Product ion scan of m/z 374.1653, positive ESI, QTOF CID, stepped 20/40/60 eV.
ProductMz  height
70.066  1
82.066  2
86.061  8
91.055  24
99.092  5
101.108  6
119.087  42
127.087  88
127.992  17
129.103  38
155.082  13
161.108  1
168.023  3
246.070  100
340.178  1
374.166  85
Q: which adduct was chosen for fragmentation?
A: [M+H]+
Q: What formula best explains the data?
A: C18H23N5O2S
Q: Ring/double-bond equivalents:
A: 10
Q: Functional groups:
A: lactam; urea; benzene ring; piperazine
Q: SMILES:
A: CC1C(=O)N(C)CCN1C(=O)Nc1nnc(C(C)(C)c2ccccc2)s1
Q: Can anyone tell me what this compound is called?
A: 2,4-dimethyl-3-oxo-N-[5-(2-phenylpropan-2-yl)-1,3,4-thiadiazol-2-yl]piperazine-1-carboxamide
